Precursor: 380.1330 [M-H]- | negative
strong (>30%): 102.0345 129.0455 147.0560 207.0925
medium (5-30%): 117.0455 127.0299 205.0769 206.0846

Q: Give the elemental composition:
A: C20H17F2N5O
Q: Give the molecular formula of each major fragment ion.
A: 207.0925 C14H11N2-, 205.0769 C14H9N2-, 129.0455 C8H5N2-, 117.0455 C7H5N2-, 102.0345 C7H4N-
Q: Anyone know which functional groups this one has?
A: amide, benzene ring, imidazole, pyrazole
Q: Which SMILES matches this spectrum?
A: Cn1ncc(NC(=O)C(c2ccccc2)n2cnc3ccccc32)c1C(F)F
Q: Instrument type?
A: Orbitrap ID-X
Q: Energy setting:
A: NCE 60
